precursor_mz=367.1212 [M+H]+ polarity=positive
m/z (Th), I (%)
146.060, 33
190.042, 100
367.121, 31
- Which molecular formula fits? C19H15FN4O3
- Identify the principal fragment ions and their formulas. 190.042 C9H5FN3O+, 146.060 C9H8NO+
- Total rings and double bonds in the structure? 14
- Functional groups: ester, amide, methoxy, benzene ring, aryl fluoride
- Which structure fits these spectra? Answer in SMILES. COC(=O)c1ccc2c(c1)CCN2C(=O)c1cnn(-c2ccc(F)cc2)n1
- Instrument: Bruker timsTOF Pro 2
- Energy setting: 20 eV
- CCS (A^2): 189.1
